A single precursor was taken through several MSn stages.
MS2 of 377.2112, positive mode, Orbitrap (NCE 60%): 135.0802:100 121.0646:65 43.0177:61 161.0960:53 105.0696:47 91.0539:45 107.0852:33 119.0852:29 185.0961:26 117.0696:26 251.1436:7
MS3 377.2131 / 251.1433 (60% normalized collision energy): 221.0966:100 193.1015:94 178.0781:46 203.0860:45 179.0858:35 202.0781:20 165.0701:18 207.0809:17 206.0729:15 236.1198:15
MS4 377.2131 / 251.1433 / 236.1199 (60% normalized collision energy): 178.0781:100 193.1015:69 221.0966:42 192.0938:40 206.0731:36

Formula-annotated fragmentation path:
C22H30FO4+, minus C4H11FO3 gives C18H19O+, minus CH3 gives C17H16O+
{"adduct": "[M+H]+", "formula": "C22H29FO4", "smiles": "CC(=O)C1(O)CCC2C3CC(C)C4=CC(=O)C=CC4(C)C3(F)C(O)CC21C", "name": "fluorometholone"}
